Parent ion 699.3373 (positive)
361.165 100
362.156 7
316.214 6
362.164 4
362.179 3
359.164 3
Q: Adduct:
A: [2M+Na]+
Q: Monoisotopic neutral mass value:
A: 338.1743
Q: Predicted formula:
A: C19H22N4O2
Q: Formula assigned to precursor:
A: C38H44N8NaO4+
Q: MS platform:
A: Bruker timsTOF Pro 2
Q: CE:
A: 20 eV
Q: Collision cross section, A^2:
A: 259.9
